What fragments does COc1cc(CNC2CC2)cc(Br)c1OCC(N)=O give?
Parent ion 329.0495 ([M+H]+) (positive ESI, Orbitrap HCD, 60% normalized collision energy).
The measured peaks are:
strong (>30%): 214.9702 [C8H8BrO2+]
medium (5-30%): 58.0285 [C2H4NO+] 121.0281 199.9465 [C7H5BrO2+]
weak (<5%): 53.0020 65.0383 171.9517 [C6H5BrO+] 213.9862 [C8H9BrNO+]
